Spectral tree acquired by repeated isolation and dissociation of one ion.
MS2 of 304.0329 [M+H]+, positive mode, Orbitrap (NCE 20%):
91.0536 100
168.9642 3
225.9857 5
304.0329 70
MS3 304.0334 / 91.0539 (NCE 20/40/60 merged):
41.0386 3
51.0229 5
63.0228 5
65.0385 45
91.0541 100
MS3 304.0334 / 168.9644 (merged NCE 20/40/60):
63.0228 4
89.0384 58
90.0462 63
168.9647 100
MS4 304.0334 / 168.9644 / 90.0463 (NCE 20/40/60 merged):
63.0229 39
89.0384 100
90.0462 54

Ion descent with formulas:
C15H15BrNO+, minus C8H8BrNO gives C7H7+
C15H15BrNO+, minus C8H9NO gives C7H6Br+, minus Br gives C7H6+
formula: C15H14BrNO
smiles: O=C(Cc1ccccc1Br)NCc1ccccc1
